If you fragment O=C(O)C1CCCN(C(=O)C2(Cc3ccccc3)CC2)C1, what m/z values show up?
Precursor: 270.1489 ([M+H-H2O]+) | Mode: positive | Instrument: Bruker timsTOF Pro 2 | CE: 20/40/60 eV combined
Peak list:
Peak m/z: 75.0237; 77.0392; 83.0861; 110.0171; 112.0329; 125.0407; 127.0563; 153.0358; 170.0623; 252.1404
Int.: 3; 8; 12; 7; 23; 19; 27; 78; 95; 100
